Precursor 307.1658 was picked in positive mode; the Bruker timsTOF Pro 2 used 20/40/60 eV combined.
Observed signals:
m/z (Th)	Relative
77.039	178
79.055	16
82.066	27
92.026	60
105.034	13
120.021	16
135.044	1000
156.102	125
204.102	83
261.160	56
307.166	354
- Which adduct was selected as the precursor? [M+H]+
- Which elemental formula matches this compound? C16H22N2O4
- Detected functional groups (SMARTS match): carboxylic acid, amide, methoxy, tertiary amine, benzene ring
- Proposed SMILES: CCN(CC(=O)O)C1CC(NC(=O)c2ccccc2OC)C1
